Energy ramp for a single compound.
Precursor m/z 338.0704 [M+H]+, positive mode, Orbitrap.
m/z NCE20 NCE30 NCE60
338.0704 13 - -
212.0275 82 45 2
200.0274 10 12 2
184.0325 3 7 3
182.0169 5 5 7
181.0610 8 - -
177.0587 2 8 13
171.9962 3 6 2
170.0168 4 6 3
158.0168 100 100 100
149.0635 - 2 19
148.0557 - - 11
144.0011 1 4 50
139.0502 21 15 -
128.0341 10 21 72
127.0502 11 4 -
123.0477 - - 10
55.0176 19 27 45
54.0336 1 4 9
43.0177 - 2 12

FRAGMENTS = 212.0275 C10H8ClFNO+; 200.0274 C9H8ClFNO+; 158.0168 C7H6ClFN+; 149.0635 C9H8FN+; 148.0557 C9H7FN+; 144.0011 C6H4ClFN+; 139.0502 C6H7N2O2+; 127.0502 C5H7N2O2+
FORMULA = C15H13ClFN3O3
SMILES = Cc1cc(C(=O)N2CC(C(=O)Nc3ccc(F)c(Cl)c3)C2)no1
